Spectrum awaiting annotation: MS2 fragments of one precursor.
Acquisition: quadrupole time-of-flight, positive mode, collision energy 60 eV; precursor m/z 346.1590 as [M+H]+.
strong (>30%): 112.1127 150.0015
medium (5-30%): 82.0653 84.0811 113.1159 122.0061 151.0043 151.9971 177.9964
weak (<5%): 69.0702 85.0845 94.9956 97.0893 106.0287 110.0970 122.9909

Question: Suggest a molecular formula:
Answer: C18H23N3O2S
Question: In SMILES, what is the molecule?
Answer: C1CC(N(C(=O)c2cnc(-c3ccco3)s2)C2CC2)CCN1CC
